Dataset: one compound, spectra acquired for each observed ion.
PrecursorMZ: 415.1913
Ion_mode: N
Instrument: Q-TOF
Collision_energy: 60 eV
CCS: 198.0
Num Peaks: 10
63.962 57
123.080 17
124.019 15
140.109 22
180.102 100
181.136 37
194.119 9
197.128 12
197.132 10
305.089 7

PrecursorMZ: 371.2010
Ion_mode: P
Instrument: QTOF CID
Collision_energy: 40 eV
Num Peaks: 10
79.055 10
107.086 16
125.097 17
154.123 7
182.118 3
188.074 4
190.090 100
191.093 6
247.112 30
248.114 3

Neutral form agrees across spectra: 370.1931 from 415.1913 as [M+HCOO]-, 370.1937 from 371.2010 as [M+H]+.
{"formula": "C18H30N2O4S", "fragments": "from the [M+HCOO]- precursor, 181.136 C10H17N2O-, 180.102 C10H14NO2-, 140.109 C8H14NO-, 123.080 C8H11O-, 63.962 O2S-", "smiles": "C1CC2(CCCN(C(=O)CNC(=O)CCC3CCCC3)C2)CS1(=O)=O"}
